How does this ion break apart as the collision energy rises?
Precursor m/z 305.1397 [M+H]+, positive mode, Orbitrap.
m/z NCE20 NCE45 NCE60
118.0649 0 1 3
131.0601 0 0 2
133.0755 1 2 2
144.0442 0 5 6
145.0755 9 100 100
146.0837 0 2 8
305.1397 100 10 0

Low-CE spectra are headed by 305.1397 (C18H17N4O+); high-CE spectra are headed by 145.0755 (C9H9N2+).
{"formula": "C18H16N4O", "smiles": "Cn1cnc2cc(CNC(=O)c3ccc4cc[nH]c4c3)ccc21", "name": "N-[(1-METHYL-1H-1,3-BENZODIAZOL-5-YL)METHYL]-1H-INDOLE-6-CARBOXAMIDE"}
